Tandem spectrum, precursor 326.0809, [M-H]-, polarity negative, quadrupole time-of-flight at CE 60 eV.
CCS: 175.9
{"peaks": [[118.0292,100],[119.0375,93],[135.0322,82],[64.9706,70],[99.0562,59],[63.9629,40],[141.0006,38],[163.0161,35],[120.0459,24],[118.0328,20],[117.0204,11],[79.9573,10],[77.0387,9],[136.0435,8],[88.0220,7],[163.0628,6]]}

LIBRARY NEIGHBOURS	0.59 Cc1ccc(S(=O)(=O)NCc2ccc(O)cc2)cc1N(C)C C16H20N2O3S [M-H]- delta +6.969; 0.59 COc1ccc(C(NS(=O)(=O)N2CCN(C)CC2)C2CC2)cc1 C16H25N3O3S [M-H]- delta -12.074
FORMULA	C13H17N3O5S
SMILES	CCONC(=O)c1cccc(S(=O)(=O)N2CCNC(=O)C2)c1
